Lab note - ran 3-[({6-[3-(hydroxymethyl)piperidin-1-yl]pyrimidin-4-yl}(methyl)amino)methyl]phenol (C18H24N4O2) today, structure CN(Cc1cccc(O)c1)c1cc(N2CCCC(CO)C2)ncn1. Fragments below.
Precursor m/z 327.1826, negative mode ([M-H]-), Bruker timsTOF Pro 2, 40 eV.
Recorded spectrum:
STRONG [> 30 %]: 229.110, 327.186, 191.131, 297.174, 221.140, 135.068, 106.043, 241.110
MEDIUM [5–30 %]: 107.052, 83.050, 123.068, 134.062
WEAK [≤ 5 %]: 212.082, 266.130
